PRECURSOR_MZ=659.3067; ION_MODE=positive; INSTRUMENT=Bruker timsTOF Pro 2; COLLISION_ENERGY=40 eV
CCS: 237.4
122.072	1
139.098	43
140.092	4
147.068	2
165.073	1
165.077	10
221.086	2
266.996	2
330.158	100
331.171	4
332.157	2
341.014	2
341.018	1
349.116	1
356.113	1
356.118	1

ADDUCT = [2M+H]+
FORMULA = C16H19N5O3
FRAGMENTS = 330.158 C16H20N5O3+, 165.077 C7H9N4O+, 140.092 C5H10N5+, 139.098 C6H11N4+
GROUPS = urea; benzene ring
SMILES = O=C(NCc1nnc2n1CCC2)NCC1COc2ccccc2O1
